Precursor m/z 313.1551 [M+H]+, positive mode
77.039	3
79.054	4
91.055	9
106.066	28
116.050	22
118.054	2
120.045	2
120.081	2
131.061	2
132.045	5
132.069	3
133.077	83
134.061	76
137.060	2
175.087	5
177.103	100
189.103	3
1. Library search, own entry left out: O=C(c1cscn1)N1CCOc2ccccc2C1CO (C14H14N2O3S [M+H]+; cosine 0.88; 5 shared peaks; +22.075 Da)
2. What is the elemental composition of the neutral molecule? C18H20N2O3
3. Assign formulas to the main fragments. 177.103 C10H13N2O+; 134.061 C8H8NO+; 133.077 C8H9N2+
4. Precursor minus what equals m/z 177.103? C8H8O2
5. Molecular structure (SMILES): CNc1ccccc1C(=O)N1CCOc2cc(OC)ccc2C1
6. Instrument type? Bruker timsTOF Pro 2
7. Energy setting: 40 eV
8. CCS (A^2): 167.0
